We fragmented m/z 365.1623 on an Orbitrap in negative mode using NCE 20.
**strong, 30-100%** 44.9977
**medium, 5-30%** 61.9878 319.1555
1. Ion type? [M+HCOO]-
2. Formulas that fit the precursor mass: C19H20N4O (+1.2 ppm), C19H28S2 (+2.7 ppm), C17H25N2O2P (-4.0 ppm), C18H25ClN2O (-4.5 ppm); 14 CHNOPSFCl formulas within 5 ppm
3. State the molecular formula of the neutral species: C19H20N4O
4. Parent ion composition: C20H21N4O3-
5. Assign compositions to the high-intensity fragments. 319.1555 C19H19N4O-
6. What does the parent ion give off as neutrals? CH2O2 (formic acid from the adduct) to 319.1555
7. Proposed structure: N(Cc1cnn2c1CCCC2)C(=O)c1ccc(-n2cccc2)cc1
